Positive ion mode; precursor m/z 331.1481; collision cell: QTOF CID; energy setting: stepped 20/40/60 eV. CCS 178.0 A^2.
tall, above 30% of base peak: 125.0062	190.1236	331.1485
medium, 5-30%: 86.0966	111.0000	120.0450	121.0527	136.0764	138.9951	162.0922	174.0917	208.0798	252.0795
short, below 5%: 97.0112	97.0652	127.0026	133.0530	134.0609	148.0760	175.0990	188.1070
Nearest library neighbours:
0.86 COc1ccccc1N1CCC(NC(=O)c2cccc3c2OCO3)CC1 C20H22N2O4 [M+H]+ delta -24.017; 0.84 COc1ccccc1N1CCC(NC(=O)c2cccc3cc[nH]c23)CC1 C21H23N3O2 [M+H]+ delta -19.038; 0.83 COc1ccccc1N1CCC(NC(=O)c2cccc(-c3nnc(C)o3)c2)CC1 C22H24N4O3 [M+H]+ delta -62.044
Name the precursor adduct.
[M+H]+
So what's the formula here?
C18H22N2O2S
Assigned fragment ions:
136.0764 C8H10NO+; 125.0062 C6H5OS+; 121.0527 C7H7NO+
Which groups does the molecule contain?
amide, methoxy, aniline nitrogen, benzene ring, piperidine, thiophene
Structural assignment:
COc1ccccc1N1CCC(NC(=O)c2ccc(C)s2)CC1
